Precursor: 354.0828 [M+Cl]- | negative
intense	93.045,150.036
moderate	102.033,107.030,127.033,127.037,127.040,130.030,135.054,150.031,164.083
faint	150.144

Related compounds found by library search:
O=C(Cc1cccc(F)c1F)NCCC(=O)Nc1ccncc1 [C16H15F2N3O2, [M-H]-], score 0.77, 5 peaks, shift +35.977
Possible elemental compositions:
C16H15F2N3O2 (+0.5 ppm), C14H20F2NO3P (-4.7 ppm), C11H21F3NO4P (-8.2 ppm); 51 CHNOPSFCl formulas within 10 ppm
MolecularFormula:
C16H15F2N3O2
Proposed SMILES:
O=C(Cc1c(F)cccc1F)NCCC(=O)Nc1ccncc1
Instrument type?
Bruker timsTOF Pro 2
CE:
60 eV
CCS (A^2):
250.0
